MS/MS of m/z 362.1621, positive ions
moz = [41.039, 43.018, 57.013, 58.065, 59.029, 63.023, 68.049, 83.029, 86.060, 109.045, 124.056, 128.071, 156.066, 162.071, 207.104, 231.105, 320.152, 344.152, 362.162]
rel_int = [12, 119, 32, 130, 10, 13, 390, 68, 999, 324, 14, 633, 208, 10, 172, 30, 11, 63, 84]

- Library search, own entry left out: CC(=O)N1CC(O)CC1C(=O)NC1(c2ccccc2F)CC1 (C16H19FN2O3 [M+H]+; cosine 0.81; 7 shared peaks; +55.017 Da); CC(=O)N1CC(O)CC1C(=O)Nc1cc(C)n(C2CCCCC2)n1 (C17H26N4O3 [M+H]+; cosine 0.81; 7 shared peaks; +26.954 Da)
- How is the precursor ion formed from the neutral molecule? [M+H]+
- Possible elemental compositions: C17H20FN5O3 (-0.5 ppm), C9H22ClF2N9O2 (-1.3 ppm), C14H29F2NO3S2 (-2.4 ppm); 33 CHNOPSFCl formulas within 5 ppm
- Best-fit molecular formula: C17H20FN5O3
- Are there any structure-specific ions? 109.045 = fluorobenzyl
- Structure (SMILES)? n1nc(NC(=O)C2CC(O)CN2C(C)=O)c(C)n1Cc1ccccc1F
- Instrument: Orbitrap ID-X, MSn scans merged into one pseudo-MS2
- CE: stepped or merged NCE 20/30/40/60
